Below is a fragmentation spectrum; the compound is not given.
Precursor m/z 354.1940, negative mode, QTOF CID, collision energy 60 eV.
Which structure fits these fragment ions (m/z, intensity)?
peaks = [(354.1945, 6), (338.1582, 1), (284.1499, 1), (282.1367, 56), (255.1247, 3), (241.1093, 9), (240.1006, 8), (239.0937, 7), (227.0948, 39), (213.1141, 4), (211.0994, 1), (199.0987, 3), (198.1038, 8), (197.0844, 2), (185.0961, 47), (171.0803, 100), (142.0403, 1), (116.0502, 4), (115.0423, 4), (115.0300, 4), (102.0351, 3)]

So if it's [M-H]-, the molecule itself is 354.1940 + 1.0073 = 355.2013 Da.
33 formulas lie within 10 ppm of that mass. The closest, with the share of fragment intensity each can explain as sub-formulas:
C10H27FN9O2P +1.0 ppm, 92%
C19H25N5O2 +1.3 ppm, 100%
C17H30N3O3P -3.4 ppm, 94%
Top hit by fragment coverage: C19H25N5O2 [+1.3 ppm, RDBE 10]
Interpretation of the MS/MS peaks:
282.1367 C15H16N5O-, loss of C4H8O
255.1247 C14H15N4O-, loss of C5H9NO
241.1093 C13H13N4O-, loss of C6H11NO
240.1006 C15H14NO2-, loss of C4H10N4
239.0937 C13H11N4O-, loss of C6H13NO
227.0948 C12H11N4O-, loss of C7H13NO
213.1141 C12H13N4-, loss of C7H11NO2
116.0502 C8H6N-, loss of C11H18N4O2
115.0423 C8H5N-, loss of C11H19N4O2
The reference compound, CCc1nc(-c2ccc(C(=O)N3CCN(C(=O)C(C)C)CC3)cc2)n[nH]1, has the formula C19H25N5O2.
